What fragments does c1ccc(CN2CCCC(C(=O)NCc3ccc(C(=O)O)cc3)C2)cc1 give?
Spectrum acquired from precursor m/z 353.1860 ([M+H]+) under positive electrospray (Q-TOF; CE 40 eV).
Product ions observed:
353.1865;4% (C21H25N2O3+),
202.1236;21% (C13H16NO+),
174.1288;29% (C12H16N+),
135.0446;7% (C8H7O2+),
134.0972;4% (C9H12N+),
91.0552;100% (C7H7+),
84.0820;3% (C5H10N+)
Collision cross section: 191.7
